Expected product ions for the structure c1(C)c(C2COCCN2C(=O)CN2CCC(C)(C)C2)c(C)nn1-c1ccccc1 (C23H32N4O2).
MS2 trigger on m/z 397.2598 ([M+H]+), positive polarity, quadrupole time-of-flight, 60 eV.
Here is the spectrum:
70.0653	52	C4H8N+
77.0385	21	C6H5+
83.0854	32	C6H11+
112.1123	999	C7H14N+
118.0654	92
185.1074	24	C12H13N2+
215.1185	84	C13H15N2O+
Ion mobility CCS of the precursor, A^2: 200.0
